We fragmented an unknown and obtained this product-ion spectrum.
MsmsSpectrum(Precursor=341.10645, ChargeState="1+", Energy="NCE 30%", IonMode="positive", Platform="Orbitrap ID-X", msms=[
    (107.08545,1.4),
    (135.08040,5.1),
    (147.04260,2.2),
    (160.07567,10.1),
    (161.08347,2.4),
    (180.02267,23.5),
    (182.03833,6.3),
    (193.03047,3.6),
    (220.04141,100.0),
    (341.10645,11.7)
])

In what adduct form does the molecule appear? [M+H]+. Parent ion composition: C17H17N4O2S+. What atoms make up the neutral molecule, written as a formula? C17H16N4O2S. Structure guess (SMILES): O(Cc1nn2c(-c3ccoc3C)nnc2s1)c1ccc(C)c(C)c1.
